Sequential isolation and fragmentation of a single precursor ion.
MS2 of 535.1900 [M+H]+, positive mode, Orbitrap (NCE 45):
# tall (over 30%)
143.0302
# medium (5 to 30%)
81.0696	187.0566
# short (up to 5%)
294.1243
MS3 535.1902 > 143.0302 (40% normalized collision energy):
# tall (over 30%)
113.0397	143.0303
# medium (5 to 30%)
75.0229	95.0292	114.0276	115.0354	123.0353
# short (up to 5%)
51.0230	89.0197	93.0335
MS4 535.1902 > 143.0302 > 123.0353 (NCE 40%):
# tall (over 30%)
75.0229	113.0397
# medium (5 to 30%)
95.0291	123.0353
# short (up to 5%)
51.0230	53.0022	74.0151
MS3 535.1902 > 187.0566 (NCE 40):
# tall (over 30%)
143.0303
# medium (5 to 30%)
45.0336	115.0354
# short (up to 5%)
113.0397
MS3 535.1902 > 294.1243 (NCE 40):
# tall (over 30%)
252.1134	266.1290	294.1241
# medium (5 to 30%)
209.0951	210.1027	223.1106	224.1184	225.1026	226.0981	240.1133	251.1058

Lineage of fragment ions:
C27H25F2N6O4+ -(C20H20N6O3)-> C7H5F2O+
C27H25F2N6O4+ -(C18H16N6O2)-> C9H9F2O2+
{"formula": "C27H24F2N6O4", "class": "Organoheterocyclic compounds > Benzopyrazoles > Indazoles", "smiles": "COc1cnccc1Nc1nc(-c2nn(Cc3c(F)cc(OCCO)cc3F)c3ccccc23)ncc1OC"}
